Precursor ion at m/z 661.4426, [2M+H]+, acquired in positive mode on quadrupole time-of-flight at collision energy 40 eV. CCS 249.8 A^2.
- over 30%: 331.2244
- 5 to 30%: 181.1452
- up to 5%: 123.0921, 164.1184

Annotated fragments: 331.2244 C17H27N6O+, 181.1452 C9H17N4+. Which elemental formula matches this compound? C17H26N6O. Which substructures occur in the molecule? amide; pyrazole. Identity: N-(1-{5H,6H,7H,8H,9H-[1,2,4]triazolo[4,3-a]azepin-3-yl}ethyl)-2-(1,3,5-trimethyl-1H-pyrazol-4-yl)acetamide. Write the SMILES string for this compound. Cc1nn(C)c(C)c1CC(=O)NC(C)c1nnc2n1CCCCC2.
